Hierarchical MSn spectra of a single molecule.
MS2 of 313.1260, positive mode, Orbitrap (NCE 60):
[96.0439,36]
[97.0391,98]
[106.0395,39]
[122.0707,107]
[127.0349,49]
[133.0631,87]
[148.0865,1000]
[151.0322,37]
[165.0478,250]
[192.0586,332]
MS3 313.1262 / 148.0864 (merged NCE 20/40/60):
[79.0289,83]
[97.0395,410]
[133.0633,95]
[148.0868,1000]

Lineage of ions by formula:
C14H16F3N4O+, minus C6H6F3NO gives C8H10N3+
{"adduct": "[M+H]+", "formula": "C14H15F3N4O", "smiles": "Cn1cncc1CN1CC(Oc2ccnc(C(F)(F)F)c2)C1"}
